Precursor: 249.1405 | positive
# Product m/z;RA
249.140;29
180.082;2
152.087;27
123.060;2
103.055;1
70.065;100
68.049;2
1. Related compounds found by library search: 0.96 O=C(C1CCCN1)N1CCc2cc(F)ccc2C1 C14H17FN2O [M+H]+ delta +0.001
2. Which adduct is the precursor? [M+H]+
3. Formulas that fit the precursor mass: C14H17FN2O (+3.0 ppm), C12H22FO2P (-3.7 ppm), C14H20N2S (-6.0 ppm), C17H16N2 (+7.6 ppm), C9H17F5N2 (+8.2 ppm); 9 CHNOPSFCl formulas within 10 ppm
4. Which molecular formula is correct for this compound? C14H17FN2O
5. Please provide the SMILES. c12cccc(F)c1CN(C(=O)C1CCCN1)CC2
6. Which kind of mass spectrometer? Bruker timsTOF Pro 2
7. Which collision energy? 20/40/60 eV combined
8. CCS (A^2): 158.0
